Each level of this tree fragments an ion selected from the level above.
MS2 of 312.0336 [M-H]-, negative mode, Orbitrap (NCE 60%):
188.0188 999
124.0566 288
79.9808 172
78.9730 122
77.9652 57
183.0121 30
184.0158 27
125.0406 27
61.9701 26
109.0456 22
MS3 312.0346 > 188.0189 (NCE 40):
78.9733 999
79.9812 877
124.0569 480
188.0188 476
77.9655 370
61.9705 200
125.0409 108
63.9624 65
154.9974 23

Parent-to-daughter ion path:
C13H11FNO5S- -(C6H4O3)-> C7H7FNO2S-
Formula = C13H12FNO5S
Smiles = Cc1cc(F)ccc1S(=O)(=O)NCc1ccc(C(=O)O)o1
